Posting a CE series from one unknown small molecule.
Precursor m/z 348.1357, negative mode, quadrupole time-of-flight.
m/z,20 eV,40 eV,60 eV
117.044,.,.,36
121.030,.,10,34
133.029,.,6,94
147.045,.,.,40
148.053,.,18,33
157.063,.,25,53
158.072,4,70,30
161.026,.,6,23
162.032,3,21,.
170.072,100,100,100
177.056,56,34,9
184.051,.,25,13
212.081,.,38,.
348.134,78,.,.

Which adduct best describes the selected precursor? [M-H]-. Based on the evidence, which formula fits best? C20H19N3O3. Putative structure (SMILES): COc1ccc2c(c1)OCC(C(=O)Nc1ccc(-c3c[nH]cn3)cc1)C2.
